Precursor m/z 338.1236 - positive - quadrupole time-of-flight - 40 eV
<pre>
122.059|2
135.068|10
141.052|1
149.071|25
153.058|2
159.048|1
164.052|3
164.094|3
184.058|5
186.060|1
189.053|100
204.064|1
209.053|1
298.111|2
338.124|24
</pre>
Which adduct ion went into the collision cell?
[M+H]+
Possible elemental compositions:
C13H20FNO8 (-2.9 ppm), C15H14F3N5O (+3.8 ppm), C20H19NO2S (+7.9 ppm); 58 CHNOPSFCl formulas within 10 ppm
Which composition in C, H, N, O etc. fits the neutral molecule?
C15H14F3N5O
Annotated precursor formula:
C15H15F3N5O+
Substructures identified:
methoxy, benzene ring, trifluoromethyl
Structure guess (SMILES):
FC(F)(F)c1cc(OC)ccc1CNc1ccc2nc(C)nn2n1
